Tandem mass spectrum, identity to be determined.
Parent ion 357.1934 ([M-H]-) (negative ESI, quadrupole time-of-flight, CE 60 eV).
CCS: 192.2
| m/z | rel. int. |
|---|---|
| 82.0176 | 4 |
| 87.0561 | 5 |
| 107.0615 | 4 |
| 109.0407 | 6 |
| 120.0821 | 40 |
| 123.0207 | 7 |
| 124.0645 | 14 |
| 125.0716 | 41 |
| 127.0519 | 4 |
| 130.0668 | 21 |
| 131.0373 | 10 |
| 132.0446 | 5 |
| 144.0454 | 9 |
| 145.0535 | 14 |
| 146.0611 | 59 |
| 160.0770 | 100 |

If [M-H]- is correct, the neutral compound is 357.1934 + 1.0073 = 358.2007 Da.
44 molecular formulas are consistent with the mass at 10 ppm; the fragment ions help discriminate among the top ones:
C19H26N4O3 +0.5 ppm, 100%
C16H27FN4O4 -2.7 ppm, 98%
C13H27N8O2P +3.4 ppm, 100%
C12H23FN10O2 +4.8 ppm, 100%
Result: C19H26N4O3 (+0.5 ppm, RDBE 9). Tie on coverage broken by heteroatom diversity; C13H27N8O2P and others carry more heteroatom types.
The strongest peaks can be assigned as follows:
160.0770 C10H10NO-, loss of C9H15N3O2
146.0611 C9H8NO-, loss of C10H17N3O2
144.0454 C9H6NO-, loss of C10H19N3O2
130.0668 C9H8N-, loss of C10H17N3O3
125.0716 C6H9N2O-, loss of C13H16N2O2
124.0645 C6H8N2O-, loss of C13H17N2O2
120.0821 C8H10N-, loss of C11H15N3O3
Here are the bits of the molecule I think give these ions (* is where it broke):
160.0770 *CC(=O)Nc1ccccc1CC
146.0611 *C(=O)Nc1ccccc1CC
144.0454 *CC(=O)Nc1ccccc1C*
125.0716 *Nc1cc(C(C)C)no1
The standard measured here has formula C19H26N4O3 and structure CCc1ccccc1NC(=O)CN(C)CC(=O)Nc1cc(C(C)C)no1.
